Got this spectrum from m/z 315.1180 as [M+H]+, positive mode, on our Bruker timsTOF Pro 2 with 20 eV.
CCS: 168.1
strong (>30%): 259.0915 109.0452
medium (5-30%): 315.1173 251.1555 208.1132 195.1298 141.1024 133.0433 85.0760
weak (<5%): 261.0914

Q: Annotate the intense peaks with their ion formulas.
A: 259.0915 C11H16FN2O2S+; 141.1024 C7H13N2O+; 133.0433 C4H9N2OS+; 109.0452 C7H6F+; 85.0760 C4H9N2+
Q: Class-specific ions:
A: 109.0452 = fluorobenzyl
Q: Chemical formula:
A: C14H19FN2O3S
Q: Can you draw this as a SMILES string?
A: CCC(=O)N1CCN(S(=O)(=O)Cc2cccc(F)c2)CC1
